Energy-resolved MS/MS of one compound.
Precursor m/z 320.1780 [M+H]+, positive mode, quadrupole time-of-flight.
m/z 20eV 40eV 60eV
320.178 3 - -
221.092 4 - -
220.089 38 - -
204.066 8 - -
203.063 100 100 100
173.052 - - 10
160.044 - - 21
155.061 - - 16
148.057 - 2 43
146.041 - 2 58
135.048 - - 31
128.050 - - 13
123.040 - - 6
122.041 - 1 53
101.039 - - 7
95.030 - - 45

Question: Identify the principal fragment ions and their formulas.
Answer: 220.089 C11H11FN3O+, 203.063 C11H8FN2O+, 173.052 C10H6FN2+, 160.044 C9H5FN2+, 146.041 C9H5FN+, 95.030 C6H4F+
Question: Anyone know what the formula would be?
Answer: C17H22FN3O2
Question: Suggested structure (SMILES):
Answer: CCCC(C)(CO)NC(=O)c1nn(-c2ccc(F)cc2)cc1C
